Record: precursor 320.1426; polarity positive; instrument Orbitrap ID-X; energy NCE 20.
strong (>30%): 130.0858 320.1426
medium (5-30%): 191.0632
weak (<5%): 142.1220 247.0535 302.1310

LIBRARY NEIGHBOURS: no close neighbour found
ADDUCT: [M+H]+
NEUTRAL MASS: 319.1354
CANDIDATE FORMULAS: C16H21N3O2S (-0.4 ppm), C24H17N (-2.4 ppm), C9H21N9S2 (-2.5 ppm); 23 CHNOPSFCl formulas within 5 ppm
FORMULA: C16H21N3O2S
PRECURSOR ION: C16H22N3O2S+
FRAGMENTS: 191.0632 C10H11N2S+, 130.0858 C6H12NO2+
SMILES: CCOCC(=O)NCCn1nc(-c2cccs2)cc1C1CC1
